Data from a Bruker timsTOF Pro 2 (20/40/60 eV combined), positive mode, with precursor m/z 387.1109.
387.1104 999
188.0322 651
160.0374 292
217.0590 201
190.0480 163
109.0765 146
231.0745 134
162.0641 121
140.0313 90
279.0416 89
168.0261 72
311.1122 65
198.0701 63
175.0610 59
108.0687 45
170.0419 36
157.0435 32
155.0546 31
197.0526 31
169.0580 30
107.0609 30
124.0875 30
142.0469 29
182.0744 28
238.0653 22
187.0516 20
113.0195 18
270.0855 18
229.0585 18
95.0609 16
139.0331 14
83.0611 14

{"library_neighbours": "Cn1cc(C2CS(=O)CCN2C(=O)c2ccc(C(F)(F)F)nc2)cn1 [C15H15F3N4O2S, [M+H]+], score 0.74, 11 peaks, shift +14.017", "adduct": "[M+H]+", "neutral_mass": "386.1024", "candidate_formulas": "C15H20Cl2N6O2 (+3.0 ppm), C16H17F3N4O2S (+3.1 ppm), C23H18ClF3 (-3.3 ppm), C14H11FN10O3 (+9.5 ppm); 171 CHNOPSFCl formulas within 10 ppm", "formula": "C16H17F3N4O2S", "fragments": "217.0590 C9H8F3N2O+; 190.0480 C8H7F3NO+; 188.0322 C8H5F3NO+; 160.0374 C7H5F3N+; 109.0765 C6H9N2+", "smiles": "c1(C(F)(F)F)ccc(C(=O)N2CCS(=O)CC2c2cnn(C)c2)c(C)n1", "name": "3-(1-methyl-1H-pyrazol-4-yl)-4-[2-methyl-6-(trifluoromethyl)pyridine-3-carbonyl]-1lambda4-thiomorpholin-1-one"}
